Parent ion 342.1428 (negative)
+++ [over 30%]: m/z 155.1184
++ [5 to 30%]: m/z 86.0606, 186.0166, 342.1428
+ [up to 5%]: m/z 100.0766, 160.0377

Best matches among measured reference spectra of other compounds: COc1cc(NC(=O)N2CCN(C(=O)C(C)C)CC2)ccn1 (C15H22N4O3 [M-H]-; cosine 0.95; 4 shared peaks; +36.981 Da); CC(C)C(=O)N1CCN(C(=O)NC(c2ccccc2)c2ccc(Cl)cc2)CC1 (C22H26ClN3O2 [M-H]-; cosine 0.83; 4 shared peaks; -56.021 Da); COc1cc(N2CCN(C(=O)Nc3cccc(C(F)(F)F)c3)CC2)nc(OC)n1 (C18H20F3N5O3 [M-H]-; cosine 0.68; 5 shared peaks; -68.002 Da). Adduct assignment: [M-H]-. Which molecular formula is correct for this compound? C16H20F3N3O2. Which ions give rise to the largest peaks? 155.1184 C8H15N2O-; 86.0606 C4H8NO-. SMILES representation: CC(C)C(=O)N1CCN(C(=O)Nc2ccccc2C(F)(F)F)CC1. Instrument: Orbitrap ID-X. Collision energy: NCE 30%.
